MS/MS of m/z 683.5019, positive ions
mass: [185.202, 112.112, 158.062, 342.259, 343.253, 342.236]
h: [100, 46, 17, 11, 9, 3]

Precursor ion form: [2M+H]+
MONOISOTOPIC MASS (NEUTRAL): 341.2467
Elemental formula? C21H31N3O
Fragment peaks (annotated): 185.202 C11H25N2+, 158.062 C10H8NO+, 112.112 C7H14N+
Compound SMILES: CC(C)CN(Cc1c[nH]c(=O)c2ccccc12)CC1CCN(C)CC1
Instrument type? Bruker timsTOF Pro 2
Which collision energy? 40 eV
CCS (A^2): 266.3
